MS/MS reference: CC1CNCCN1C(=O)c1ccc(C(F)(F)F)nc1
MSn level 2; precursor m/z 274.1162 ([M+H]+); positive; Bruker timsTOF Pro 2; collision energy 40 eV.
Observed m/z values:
96.0249:4 126.0152:6[C6H2F2N+] 146.0216:100[C6H3F3N+] 174.0165:93[C7H3F3NO+] 217.0594:10[C9H8F3N2O+] 257.0903:8[C12H12F3N2O+]
